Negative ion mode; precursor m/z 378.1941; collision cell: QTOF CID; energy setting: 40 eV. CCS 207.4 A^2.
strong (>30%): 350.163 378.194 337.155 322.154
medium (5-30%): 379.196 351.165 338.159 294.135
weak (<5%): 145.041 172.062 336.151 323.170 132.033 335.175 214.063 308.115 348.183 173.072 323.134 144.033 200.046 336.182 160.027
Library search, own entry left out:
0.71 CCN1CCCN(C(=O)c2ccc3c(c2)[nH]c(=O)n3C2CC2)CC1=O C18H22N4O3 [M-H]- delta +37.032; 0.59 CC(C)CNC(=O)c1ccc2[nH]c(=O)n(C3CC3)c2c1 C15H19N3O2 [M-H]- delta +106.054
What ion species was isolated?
[M-H]-
Which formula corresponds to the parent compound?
C21H25N5O2
Which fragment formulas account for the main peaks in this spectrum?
350.163 C19H20N5O2-, 337.155 C18H19N5O2-, 336.151 C18H18N5O2-, 294.135 C16H16N5O-, 145.041 C8H5N2O-
Moieties:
amide, benzene ring, piperidine, imidazole, pyrazole
Annotated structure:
CCn1nccc1C1CCN(C(=O)c2ccc3c(c2)[nH]c(=O)n3C2CC2)CC1
